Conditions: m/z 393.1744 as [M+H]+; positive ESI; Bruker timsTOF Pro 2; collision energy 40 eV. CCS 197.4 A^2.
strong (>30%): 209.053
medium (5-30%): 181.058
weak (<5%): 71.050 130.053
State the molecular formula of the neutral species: C19H22F2N4O3. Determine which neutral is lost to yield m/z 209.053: C9H16N2O2. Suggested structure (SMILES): Cn1c(C(F)F)nc2cc(C(=O)N3CCN(C(=O)C4CCCO4)CC3)ccc21. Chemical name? 2-(difluoromethyl)-1-methyl-5-[4-(oxolane-2-carbonyl)piperazine-1-carbonyl]-1H-1,3-benzodiazole.
